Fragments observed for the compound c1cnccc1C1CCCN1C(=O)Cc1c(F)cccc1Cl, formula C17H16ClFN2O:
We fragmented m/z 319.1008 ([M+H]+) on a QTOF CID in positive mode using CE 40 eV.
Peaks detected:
70.0661|0.41 = C4H8N+
79.0422|0.11 = C5H5N+
80.0501|0.83
93.0575|0.04 = C6H7N+
106.0654|0.09 = C7H8N+
120.0684|0.06 = C7H8N2+
120.0811|0.05 = C8H10N+
121.0764|0.24 = C7H9N2+
143.0062|1.00 = C7H5ClF+
147.0925|0.08
148.0635|0.23 = C8H8N2O+
148.0998|0.12 = C9H12N2+
149.1075|0.16 = C9H13N2+
250.0423|0.04
291.0713|0.06 = C15H13ClFN2O+
319.1012|0.29 = C17H17ClFN2O+
